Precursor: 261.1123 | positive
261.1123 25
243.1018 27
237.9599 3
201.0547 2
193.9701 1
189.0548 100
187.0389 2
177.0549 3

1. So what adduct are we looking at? [M+H-H2O]+
2. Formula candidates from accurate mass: C15H18O5 (+0.6 ppm), C13H20F2O2S (+1.4 ppm), C16H22S2 (-2.5 ppm), C12H19FO6 (-3.5 ppm), C8H15F5N4O (-3.6 ppm); 11 CHNOPSFCl formulas within 5 ppm
3. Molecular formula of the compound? C15H18O5
4. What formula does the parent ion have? C15H17O4+
5. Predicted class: Phenylpropanoids and polyketides / Coumarins and derivatives
6. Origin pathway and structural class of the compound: Shikimates and Phenylpropanoids / Coumarins / Simple coumarins
7. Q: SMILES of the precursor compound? COc1ccc2ccc(=O)oc2c1CC(O)C(C)(C)O
8. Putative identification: Meranzin
9. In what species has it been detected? Murraya paniculata, Phebalium tuberculosum, Murraya gleniei, Phebalium filifolium, among others
10. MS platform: Orbitrap ID-X
11. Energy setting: NCE 15
